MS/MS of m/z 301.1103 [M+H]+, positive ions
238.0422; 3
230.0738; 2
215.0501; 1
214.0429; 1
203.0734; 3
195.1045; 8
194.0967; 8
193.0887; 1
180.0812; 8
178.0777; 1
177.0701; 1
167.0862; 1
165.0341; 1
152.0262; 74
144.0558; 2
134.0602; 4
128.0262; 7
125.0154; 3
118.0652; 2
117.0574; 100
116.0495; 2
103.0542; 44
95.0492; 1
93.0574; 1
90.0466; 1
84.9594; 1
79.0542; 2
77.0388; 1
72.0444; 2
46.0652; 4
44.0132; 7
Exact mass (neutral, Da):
300.1029
Which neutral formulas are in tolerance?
C17H17ClN2O (+0.3 ppm), C10H16F4N4S (-0.5 ppm), C9H19Cl2FN6 (-0.7 ppm), C7H15ClF2N8O (+1.6 ppm); 19 CHNOPSFCl formulas within 5 ppm
What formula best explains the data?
C17H17ClN2O
Best-matching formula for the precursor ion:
C17H18ClN2O+
Major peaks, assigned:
195.1045 C14H13N+, 194.0967 C14H12N+, 180.0812 C13H10N+, 152.0262 C8H7ClN+, 128.0262 C6H7ClN+, 117.0574 C8H7N+, 103.0542 C8H7+, 44.0132 CH2NO+
Into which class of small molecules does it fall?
Organoheterocyclic compounds / Benzoxazines
Which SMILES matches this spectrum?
CCN=C1Nc2ccc(Cl)cc2C(C)(c2ccccc2)O1
Proposed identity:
6-chloro-N-ethyl-4-methyl-4-phenyl-3,1-benzoxazin-2-amine
Instrument:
Orbitrap ID-X
Energy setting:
NCE 60
